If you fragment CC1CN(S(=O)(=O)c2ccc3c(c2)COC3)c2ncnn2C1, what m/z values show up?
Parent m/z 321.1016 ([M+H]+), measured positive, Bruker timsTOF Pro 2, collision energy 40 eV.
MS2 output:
strong (>30%): 138.090 137.083 123.067
medium (5-30%): 321.101 111.079 110.071 109.055 108.056 97.051 84.043 83.048
weak (<5%): 111.067 96.056 96.044 82.040 70.040
